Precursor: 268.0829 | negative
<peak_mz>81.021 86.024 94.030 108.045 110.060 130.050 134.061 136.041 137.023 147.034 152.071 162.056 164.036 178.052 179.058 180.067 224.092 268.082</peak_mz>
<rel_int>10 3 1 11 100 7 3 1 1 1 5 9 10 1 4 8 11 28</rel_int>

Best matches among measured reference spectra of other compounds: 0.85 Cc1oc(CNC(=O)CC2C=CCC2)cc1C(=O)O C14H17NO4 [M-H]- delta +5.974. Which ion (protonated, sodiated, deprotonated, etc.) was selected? [M-H]-. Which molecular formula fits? C12H15NO6. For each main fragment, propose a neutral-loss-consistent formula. 224.092 C11H14NO4-; 110.060 C6H8NO-; 108.045 C6H6NO-. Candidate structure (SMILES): OC(=O)c1cc(CNC(=O)C2COCCO2)oc1C. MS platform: Bruker timsTOF Pro 2. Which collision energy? stepped 20/40/60 eV. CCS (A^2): 174.7.
